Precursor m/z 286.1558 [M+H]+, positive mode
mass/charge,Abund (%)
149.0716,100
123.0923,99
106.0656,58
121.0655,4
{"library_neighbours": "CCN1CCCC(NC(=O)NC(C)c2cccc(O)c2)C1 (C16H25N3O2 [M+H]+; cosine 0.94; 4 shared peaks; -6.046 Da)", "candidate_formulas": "C16H19N3O2 (+2.8 ppm), C14H24NO3P (-3.0 ppm), C13H23ClF3N (+4.9 ppm); 21 CHNOPSFCl formulas within 10 ppm", "formula": "C16H19N3O2", "name": "3-[(3-methoxyphenyl)methyl]-1-[1-(pyridin-2-yl)ethyl]urea", "smiles": "COc1cccc(CNC(=O)NC(C)c2ccccn2)c1", "instrument": "Bruker timsTOF Pro 2", "collision_energy": "20 eV", "ccs": "166.7"}
